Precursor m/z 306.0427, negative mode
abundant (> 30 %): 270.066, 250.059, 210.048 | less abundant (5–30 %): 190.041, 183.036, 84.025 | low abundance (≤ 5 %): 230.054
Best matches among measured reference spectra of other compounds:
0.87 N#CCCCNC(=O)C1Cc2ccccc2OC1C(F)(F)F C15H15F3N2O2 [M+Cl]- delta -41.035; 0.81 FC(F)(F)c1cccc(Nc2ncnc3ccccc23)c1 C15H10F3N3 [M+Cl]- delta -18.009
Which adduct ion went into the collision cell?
[M+Cl]-
What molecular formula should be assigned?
C12H9F4N3
Compound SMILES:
Fc1ccc2ncnc(NC3CC3C(F)(F)F)c2c1
Instrument:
Orbitrap ID-X
CE:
stepped or merged NCE 15/20/60
